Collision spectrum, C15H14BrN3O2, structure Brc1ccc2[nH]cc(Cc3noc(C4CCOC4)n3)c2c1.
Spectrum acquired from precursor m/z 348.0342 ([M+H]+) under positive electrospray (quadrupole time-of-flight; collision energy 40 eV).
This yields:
129.0583:11 170.0721:12 171.0801:83 207.9763:100 209.9792:45 222.9873:14 232.9717:29 249.9983:30
Collision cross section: 165.4
